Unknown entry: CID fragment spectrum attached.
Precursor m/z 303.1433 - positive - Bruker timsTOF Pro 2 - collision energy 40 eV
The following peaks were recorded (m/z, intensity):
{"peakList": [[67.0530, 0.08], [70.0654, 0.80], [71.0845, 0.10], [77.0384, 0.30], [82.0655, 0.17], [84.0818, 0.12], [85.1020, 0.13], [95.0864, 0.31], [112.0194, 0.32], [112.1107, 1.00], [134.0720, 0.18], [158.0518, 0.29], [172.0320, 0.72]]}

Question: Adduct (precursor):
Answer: [M+H-H2O]+
Question: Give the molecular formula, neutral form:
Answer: C13H19F3N4O2
Question: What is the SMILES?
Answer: Cn1cc(NC(=O)N(CC(C)(C)O)C2CC2)c(C(F)(F)F)n1
